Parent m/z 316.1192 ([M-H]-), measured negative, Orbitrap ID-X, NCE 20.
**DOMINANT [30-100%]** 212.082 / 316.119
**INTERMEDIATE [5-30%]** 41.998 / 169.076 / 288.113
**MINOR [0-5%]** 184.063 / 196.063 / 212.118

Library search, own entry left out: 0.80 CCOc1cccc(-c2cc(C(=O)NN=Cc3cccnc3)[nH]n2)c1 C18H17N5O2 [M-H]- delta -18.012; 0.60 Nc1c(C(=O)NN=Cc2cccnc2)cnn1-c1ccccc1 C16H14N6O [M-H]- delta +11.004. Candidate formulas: C11H25Cl2N3O3 (-2.6 ppm), C14H20FNO6 (-3.1 ppm), C18H15N5O (-3.7 ppm), C10H17ClFN9 (-4.6 ppm), C18H20FNOS (+4.8 ppm); 21 CHNOPSFCl formulas within 5 ppm. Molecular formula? C18H15N5O. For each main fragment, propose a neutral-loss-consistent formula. 212.082 C12H10N3O-; 196.063 C10H6N5-; 169.076 C11H9N2-; 41.998 CNO-. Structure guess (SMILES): O=C(NN=Cc1cccnc1)c1[nH]nc2c1CCc1ccccc1-2.
